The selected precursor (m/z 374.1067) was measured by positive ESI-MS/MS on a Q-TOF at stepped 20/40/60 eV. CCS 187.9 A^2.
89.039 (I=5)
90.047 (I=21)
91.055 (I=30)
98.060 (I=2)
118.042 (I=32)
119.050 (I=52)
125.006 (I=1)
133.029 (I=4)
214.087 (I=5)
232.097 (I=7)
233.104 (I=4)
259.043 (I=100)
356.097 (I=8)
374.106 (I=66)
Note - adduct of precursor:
[M+H]+
Give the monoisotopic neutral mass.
373.0984
Which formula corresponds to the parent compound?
C19H19NO5S
Identify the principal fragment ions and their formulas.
259.043 C14H11O3S+, 119.050 C8H7O+, 118.042 C8H6O+, 91.055 C7H7+, 90.047 C7H6+
Are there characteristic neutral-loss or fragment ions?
91.055 = benzyl/tropylium
Translate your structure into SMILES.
O=C(O)C1CCN(C(=O)c2cccc(CS(=O)(=O)c3ccccc3)c2)C1
